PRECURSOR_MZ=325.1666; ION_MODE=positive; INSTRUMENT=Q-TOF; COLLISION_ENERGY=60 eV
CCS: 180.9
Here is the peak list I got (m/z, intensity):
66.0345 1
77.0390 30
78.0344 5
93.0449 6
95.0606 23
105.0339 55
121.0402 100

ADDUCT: [M+H]+
FORMULA: C18H20N4O2
GROUPS: amide; urea; benzene ring; pyridine; piperidine
SMILES: c1(C(=O)N2CCCC(NC(=O)Nc3ccncc3)C2)ccccc1
